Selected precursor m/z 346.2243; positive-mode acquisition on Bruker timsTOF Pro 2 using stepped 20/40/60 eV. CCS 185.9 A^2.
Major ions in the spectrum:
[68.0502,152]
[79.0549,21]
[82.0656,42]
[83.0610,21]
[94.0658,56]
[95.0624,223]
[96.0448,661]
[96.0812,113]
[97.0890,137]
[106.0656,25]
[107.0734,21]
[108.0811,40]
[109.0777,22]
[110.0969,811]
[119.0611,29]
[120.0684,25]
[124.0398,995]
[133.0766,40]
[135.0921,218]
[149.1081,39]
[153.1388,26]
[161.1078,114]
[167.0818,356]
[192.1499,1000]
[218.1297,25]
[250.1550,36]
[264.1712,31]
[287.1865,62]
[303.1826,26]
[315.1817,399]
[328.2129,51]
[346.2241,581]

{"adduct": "[M+H]+", "formula": "C18H27N5O2", "smiles": "C1(c2ccnn2C)C(CN(C)C(=O)c2oc(C)nc2C)CCCN1C"}
